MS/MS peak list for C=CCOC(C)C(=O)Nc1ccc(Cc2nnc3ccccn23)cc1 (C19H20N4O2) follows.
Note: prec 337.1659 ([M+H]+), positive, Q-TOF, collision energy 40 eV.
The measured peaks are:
m/z 106.0654 (24) C7H8N+, 132.0560 (100) C7H6N3+, 224.1060 (17), 225.1128 (12) C13H13N4+, 251.1296 (40) C15H15N4+, 265.1449 (9) C16H17N4+, 291.1601 (13) C18H19N4+, 295.1192 (26) C16H15N4O2+.
Ion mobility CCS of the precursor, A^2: 191.3
